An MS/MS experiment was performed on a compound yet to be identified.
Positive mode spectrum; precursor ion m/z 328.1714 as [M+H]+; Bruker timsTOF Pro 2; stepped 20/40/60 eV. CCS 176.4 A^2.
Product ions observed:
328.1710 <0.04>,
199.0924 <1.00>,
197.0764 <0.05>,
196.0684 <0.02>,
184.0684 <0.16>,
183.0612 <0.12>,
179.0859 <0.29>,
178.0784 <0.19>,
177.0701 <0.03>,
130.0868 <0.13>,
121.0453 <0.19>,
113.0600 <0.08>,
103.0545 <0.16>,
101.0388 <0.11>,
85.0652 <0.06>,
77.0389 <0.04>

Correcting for [M+H]+, the parent compound comes out at 328.1714 - 1.0073 = 327.1641 Da.
Even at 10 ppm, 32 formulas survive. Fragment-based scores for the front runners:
C20H22FNO2 +2.0 ppm, 100%
C12H26FN3O4S +4.0 ppm, 73%
C13H19F2N7O +6.8 ppm, 88%
We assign C20H22FNO2, which fits the MS/MS peaks best (+2.0 ppm; RDBE = 10).
Formulas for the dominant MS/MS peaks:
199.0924 C14H12F+, loss of C6H11NO2
179.0859 C14H11+, loss of C6H12FNO2
178.0784 C11H11FO+, loss of C9H12NO
130.0868 C6H12NO2+, loss of C14H11F
121.0453 C8H6F+, loss of C12H17NO2
113.0600 C6H9O2+, loss of C14H14FN
103.0545 C8H7+, loss of C12H16FNO2
101.0388 C8H5+, loss of C12H18FNO2
85.0652 C5H9O+, loss of C15H14FNO
Proposed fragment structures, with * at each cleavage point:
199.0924 *C(Cc1ccc(F)cc1)c1ccccc1
179.0859 *c1ccc(CC(*)c2ccccc2)cc1
130.0868 *NC(=O)C1CCOCC1
121.0453 *C(*)Cc1ccc(F)cc1
Compound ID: N-[2-(4-fluorophenyl)-1-phenylethyl]oxane-4-carboxamide; molecular formula C20H22FNO2; SMILES O=C(NC(Cc1ccc(F)cc1)c1ccccc1)C1CCOCC1
Mirror-image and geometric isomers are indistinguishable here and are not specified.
